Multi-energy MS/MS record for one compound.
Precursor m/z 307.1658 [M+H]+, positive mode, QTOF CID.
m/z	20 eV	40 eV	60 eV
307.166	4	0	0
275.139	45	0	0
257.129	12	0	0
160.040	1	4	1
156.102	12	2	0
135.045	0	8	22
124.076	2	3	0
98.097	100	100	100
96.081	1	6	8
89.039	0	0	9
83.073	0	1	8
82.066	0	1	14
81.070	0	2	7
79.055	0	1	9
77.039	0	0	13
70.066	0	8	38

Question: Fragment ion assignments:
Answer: 275.139 C15H19N2O3+; 257.129 C15H17N2O2+; 156.102 C8H14NO2+; 135.045 C8H7O2+; 98.097 C6H12N+; 82.066 C5H8N+; 77.039 C6H5+; 70.066 C4H8N+
Question: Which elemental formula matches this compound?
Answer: C16H22N2O4
Question: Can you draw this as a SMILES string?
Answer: COC1(C)CCCN(C(=O)NCc2cccc(C(=O)O)c2)C1
